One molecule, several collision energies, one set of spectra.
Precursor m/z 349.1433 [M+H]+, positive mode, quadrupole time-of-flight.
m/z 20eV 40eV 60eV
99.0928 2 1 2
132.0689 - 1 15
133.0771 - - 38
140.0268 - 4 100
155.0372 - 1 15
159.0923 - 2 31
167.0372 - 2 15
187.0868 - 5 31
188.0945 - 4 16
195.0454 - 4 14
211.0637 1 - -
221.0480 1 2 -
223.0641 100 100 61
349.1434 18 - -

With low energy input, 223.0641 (C11H12ClN2O+) is the prominent product ion; with high energy input, 140.0268 (C7H7ClN+) is.
1. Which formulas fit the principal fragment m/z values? 223.0641 C11H12ClN2O+; 187.0868 C11H11N2O+; 167.0372 C8H8ClN2+; 159.0923 C10H11N2+; 155.0372 C7H8ClN2+; 140.0268 C7H7ClN+; 132.0689 C8H8N2+
2. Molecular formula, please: C17H21ClN4O2
3. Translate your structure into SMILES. CC(C)Cc1noc(CNc2cc(N3CCCC3=O)ccc2Cl)n1
